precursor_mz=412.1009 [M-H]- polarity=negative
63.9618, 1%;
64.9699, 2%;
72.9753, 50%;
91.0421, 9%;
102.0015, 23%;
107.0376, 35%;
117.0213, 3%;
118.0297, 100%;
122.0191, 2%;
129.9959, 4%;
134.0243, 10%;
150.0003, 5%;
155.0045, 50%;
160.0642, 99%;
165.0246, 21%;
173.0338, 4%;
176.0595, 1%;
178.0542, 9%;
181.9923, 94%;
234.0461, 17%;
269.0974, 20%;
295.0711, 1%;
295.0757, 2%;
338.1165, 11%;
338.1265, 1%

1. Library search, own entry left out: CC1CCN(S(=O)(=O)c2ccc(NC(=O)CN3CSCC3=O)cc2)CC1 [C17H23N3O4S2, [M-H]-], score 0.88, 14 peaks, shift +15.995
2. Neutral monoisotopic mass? 413.1079
3. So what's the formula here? C17H23N3O5S2
4. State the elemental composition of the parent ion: C17H22N3O5S2-
5. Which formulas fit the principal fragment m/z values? 181.9923 C7H4NO3S-; 160.0642 C9H8N2O-; 155.0045 C6H5NO2S-; 118.0297 C7H4NO-; 72.9753 C2HOS-
6. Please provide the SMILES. CC1CN(S(=O)(=O)c2ccc(NC(=O)CN3CSCC3=O)cc2)CC(C)O1
7. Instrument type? Bruker timsTOF Pro 2
8. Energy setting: 60 eV
9. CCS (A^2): 204.5
